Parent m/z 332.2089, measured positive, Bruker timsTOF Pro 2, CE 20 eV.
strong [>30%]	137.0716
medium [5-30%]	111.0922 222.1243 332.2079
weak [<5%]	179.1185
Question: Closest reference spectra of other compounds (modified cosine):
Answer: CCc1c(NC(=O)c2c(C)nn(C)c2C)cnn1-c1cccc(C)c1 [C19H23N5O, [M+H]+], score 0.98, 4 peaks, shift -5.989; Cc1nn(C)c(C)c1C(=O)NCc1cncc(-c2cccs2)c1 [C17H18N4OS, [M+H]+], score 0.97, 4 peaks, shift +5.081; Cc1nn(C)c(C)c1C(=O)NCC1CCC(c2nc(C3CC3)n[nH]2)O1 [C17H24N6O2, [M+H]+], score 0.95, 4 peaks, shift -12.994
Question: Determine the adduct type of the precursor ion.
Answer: [M+H]+
Question: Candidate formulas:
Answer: C17H25N5O2 (+2.4 ppm), C15H30N3O3P (-2.6 ppm), C12H26ClN9 (+5.0 ppm), C22H25N3 (-9.7 ppm); 17 CHNOPSFCl formulas within 10 ppm
Question: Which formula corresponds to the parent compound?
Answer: C17H25N5O2
Question: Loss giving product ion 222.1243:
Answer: C6H10N2
Question: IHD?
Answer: 8
Question: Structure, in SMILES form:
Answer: CCc1nnc(CC2CCC(NC(=O)c3c(C)nn(C)c3C)C2)o1
